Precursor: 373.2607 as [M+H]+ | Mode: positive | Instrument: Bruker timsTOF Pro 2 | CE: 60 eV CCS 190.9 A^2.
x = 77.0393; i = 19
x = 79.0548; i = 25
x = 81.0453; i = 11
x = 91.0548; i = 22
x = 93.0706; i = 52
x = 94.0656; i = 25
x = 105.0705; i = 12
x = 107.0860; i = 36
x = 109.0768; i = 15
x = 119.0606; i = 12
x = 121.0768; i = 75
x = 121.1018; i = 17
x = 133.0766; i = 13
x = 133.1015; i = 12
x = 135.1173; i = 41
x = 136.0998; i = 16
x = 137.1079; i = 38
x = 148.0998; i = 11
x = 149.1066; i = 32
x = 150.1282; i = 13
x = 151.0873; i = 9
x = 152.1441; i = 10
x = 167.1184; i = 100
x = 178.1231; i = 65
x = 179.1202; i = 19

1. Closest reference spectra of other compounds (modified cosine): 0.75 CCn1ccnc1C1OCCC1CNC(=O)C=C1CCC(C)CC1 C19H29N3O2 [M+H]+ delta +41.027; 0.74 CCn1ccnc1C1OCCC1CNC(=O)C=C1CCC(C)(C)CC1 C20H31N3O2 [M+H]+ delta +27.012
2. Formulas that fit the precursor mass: C16H35F3N4S (-0.1 ppm), C21H32N4O2 (+2.4 ppm), C14H29FN10O (+6.6 ppm), C17H28N10 (+9.6 ppm); 24 CHNOPSFCl formulas within 10 ppm
3. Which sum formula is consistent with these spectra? C21H32N4O2
4. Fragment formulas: 178.1231 C11H16NO+, 167.1184 C9H15N2O+, 121.0768 C7H9N2+
5. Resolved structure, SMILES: CCn1nccc1C1OCCC1CNC(=O)N1CC2C3CCC(C3)C2(C)C1
